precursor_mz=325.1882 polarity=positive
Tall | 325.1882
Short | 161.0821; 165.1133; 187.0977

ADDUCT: [M+H]+
FORMULA: C16H20N8
FRAGMENTS: 187.0977 C10H11N4+; 161.0821 C8H9N4+
NAME: N-ethyl-4-(4-{pyrazolo[1,5-a]pyrazin-4-yl}piperazin-1-yl)pyrimidin-2-amine
SMILES: CCNc1nccc(N2CCN(c3nccn4nccc34)CC2)n1
INSTRUMENT: Orbitrap ID-X
COLLISION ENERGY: NCE 20
